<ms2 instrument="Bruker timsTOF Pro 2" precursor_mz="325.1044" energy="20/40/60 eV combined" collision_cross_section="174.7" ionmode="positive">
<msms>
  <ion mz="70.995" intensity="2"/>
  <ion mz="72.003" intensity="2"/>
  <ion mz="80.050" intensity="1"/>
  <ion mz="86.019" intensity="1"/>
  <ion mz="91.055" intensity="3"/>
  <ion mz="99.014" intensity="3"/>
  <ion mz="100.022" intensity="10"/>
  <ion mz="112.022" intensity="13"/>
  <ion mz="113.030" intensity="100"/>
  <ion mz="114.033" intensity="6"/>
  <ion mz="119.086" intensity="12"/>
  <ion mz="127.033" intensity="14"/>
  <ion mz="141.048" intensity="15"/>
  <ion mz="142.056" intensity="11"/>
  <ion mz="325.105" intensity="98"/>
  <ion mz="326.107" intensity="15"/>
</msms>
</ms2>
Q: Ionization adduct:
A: [M+H]+
Q: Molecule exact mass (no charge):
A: 324.0966
Q: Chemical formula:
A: C15H20N2O2S2
Q: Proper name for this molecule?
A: N,2,4,6-tetramethyl-N-[(4-methyl-1,3-thiazol-5-yl)methyl]benzene-1-sulfonamide
Q: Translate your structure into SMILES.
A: Cc1cc(C)c(S(=O)(=O)N(C)Cc2scnc2C)c(C)c1
